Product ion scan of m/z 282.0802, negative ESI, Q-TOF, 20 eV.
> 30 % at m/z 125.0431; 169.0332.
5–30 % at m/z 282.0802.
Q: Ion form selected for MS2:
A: [M-H]-
Q: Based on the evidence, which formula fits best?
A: C13H17NO4S
Q: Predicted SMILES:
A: CCc1cc(C(=O)N2CCOCC2C(=O)O)sc1C
